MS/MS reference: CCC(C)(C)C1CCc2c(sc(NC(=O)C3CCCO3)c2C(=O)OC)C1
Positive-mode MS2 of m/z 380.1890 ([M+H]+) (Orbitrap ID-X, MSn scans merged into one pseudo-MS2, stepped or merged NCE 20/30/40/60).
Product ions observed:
Mass & Rel. Int. & Annotation \\
348.163 & 1.00 & C19H26NO3S+ \\
71.049 & 0.65 & C4H7O+ \\
282.152 & 0.46 & C15H24NO2S+ \\
250.126 & 0.30 & C14H20NOS+ \\
278.121 & 0.21 & C15H20NO2S+ \\
380.189 & 0.21 & C20H30NO4S+ \\
330.152 & 0.16 & C19H24NO2S+ \\
276.106 & 0.09 & C15H18NO2S+ \\
71.085 & 0.08 & C5H11+ \\
152.016 & 0.06 & C7H6NOS+ \\
69.070 & 0.05 & C5H9+ \\
138.001 & 0.05 & C6H4NOS+ \\
43.054 & 0.05 & C3H7+ \\
180.048 & 0.04 & C9H10NOS+ \\
170.027 & 0.04 & C7H8NO2S+ \\
156.011 & 0.03 & C6H6NO2S+ \\
41.039 & 0.03 & C3H5+ \\
276.141 & 0.03 & C16H22NOS+ \\
55.054 & 0.02 & C4H7+ \\
79.054 & 0.02 &  \\
